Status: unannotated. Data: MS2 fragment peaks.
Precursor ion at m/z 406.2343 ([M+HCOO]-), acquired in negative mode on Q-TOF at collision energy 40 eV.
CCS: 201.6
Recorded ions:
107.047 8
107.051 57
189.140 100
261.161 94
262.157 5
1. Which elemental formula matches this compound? C20H31N3O3
2. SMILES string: Cc1cccc(OC(C)C(=O)NC2CCN(C(=O)NC(C)(C)C)CC2)c1
